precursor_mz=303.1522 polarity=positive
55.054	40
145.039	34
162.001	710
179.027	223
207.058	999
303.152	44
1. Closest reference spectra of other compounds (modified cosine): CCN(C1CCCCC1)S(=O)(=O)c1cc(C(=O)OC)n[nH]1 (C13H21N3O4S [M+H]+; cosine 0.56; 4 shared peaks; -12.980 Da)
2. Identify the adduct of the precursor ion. [M+H]+
3. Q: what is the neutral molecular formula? C17H22N2OS
4. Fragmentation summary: 207.058 C10H11N2OS+, 179.027 C8H7N2OS+, 162.001 C8H4NOS+, 145.039 C8H5N2O+, 55.054 C4H7+
5. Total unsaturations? 8
6. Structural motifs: thioether, benzene ring, pyrimidine
7. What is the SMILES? CCSc1nc2ccccc2c(=O)n1C1CCC(C)CC1
8. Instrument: Orbitrap ID-X
9. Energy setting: merged NCE 20/30/60
